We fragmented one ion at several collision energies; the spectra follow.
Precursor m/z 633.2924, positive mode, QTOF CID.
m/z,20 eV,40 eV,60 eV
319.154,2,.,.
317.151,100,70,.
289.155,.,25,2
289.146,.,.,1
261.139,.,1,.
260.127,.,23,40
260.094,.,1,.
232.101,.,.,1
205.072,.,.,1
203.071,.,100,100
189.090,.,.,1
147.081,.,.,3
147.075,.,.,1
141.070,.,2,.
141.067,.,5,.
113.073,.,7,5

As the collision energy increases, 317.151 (C17H21N2O4+) gives way to 203.071 (C12H11O3+) as the dominant ion.
Ion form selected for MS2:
[2M+H]+
Can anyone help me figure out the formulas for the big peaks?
317.151 C17H21N2O4+; 289.155 C16H21N2O3+; 260.127 C15H18NO3+; 203.071 C12H11O3+
Provide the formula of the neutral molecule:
C17H20N2O4
Structure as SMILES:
N1C(=O)CN(C(=O)c2oc3c(OC)cc(C)cc3c2C)CC1C
